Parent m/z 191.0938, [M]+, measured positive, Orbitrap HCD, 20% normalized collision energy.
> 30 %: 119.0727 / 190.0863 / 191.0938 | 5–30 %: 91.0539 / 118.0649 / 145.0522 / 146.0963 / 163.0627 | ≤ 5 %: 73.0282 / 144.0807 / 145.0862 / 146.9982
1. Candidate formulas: C11H13NO2 (-1.5 ppm), C6H14ClN5 (+3.0 ppm)
2. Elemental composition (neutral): C11H13NO2
3. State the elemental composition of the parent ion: C11H13NO2+
4. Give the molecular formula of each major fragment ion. 190.0863 C11H12NO2+, 163.0627 C9H9NO2+, 119.0727 C8H9N+
5. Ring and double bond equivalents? 6
6. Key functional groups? carboxylic acid, aniline nitrogen, benzene ring, pyrrolidine
7. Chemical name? 1-Phenylpyrrolidine-3-carboxylic acid
8. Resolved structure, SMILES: O=C(O)C1CCN(c2ccccc2)C1
